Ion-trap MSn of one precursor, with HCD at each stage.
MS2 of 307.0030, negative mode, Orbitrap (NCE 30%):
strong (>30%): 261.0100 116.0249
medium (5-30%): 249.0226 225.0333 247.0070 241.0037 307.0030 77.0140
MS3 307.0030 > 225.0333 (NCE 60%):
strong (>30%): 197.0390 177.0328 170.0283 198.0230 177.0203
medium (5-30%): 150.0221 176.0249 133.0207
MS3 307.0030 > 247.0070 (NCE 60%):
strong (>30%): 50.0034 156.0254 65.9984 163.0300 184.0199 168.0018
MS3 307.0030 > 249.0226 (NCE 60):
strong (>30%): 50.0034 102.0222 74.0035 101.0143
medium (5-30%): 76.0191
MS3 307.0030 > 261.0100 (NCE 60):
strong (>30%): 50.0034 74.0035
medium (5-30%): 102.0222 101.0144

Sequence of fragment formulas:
C12H5ClFN4O3- -(ClHNO2)-> C12H4FN3O-
C12H5ClFN4O3- -(N2O2)-> C12H5ClFN2O-
C12H5ClFN4O3- -(NO2)-> C12H5ClFN3O-
1. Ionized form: [M-H]-
2. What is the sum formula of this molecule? C12H6ClFN4O3
3. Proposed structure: O=[N+]([O-])c1c(Nc2cc(F)cc(Cl)c2)ccc2nonc12
